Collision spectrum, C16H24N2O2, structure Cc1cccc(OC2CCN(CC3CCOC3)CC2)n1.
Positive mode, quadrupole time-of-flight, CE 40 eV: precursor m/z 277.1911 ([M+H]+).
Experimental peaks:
m/z 70.065 = 8 [C4H8N+]; 83.049 = 38 [C5H7O+]; 92.049 = 17 [C6H6N+]; 96.081 = 56 [C6H10N+]; 98.097 = 84 [C6H12N+]; 110.060 = 100 [C6H8NO+]; 114.092 = 51 [C6H12NO+]; 162.091 = 14 [C10H12NO+]; 168.139 = 66 [C10H18NO+]; 277.192 = 7 [C16H25N2O2+].
Ion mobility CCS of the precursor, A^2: 168.8
